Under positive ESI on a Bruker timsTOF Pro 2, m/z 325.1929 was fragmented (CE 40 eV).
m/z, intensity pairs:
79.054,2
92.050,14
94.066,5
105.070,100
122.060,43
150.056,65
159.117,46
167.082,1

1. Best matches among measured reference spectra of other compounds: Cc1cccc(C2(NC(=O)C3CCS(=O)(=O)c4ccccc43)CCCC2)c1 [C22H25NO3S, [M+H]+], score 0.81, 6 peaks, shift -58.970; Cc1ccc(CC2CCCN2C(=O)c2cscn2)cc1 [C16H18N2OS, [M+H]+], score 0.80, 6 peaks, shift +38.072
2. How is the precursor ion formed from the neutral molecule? [M+H]+
3. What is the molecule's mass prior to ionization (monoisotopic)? 324.1838
4. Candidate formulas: C20H24N2O2 (+5.7 ppm), C17H25F5 (-6.2 ppm), C25H24 (-6.7 ppm); 27 CHNOPSFCl formulas within 10 ppm
5. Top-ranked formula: C20H24N2O2
6. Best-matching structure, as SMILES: O=C(Cn1cccc(C)c1=O)NC1(c2cccc(C)c2)CCCC1
